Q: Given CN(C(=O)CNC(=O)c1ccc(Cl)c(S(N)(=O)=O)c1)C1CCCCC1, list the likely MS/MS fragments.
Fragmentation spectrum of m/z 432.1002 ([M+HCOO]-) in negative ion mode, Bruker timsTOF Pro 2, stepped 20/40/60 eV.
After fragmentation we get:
ProductMz	relative abundance	Annotation
77.965	5	NO2S-
79.981	4	H2NO2S-
153.995	4
189.973	14	C6H5ClNO2S-
193.007	3	C8H5N2O2S-
195.117	3
228.983	7	C8H6ClN2O2S-
272.975	19	C9H6ClN2O4S-
350.116	2	C16H20N3O4S-
386.096	100	C16H21ClN3O4S-
Collision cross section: 192.6
